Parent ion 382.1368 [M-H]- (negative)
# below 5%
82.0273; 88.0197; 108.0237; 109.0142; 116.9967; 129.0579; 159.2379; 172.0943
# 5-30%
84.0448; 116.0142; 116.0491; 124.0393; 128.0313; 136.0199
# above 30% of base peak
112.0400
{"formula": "C21H19F2N3O2", "fragments": "136.0199 C7H3FNO-, 129.0579 C9H7N-, 128.0313 C6H4F2N-, 124.0393 C6H6NO2-, 116.0491 C8H6N-, 116.0142 C7H2NO-, 112.0400 C5H6NO2-, 84.0448 C4H6NO-", "groups": "amide; lactam; benzene ring; indole; aryl fluoride", "smiles": "c1(F)cccc(F)c1N1CC(C(=O)N(C)Cc2cc3ccccc3[nH]2)CC1=O", "instrument": "Bruker timsTOF Pro 2", "collision_energy": "60 eV", "ccs": "213.2"}
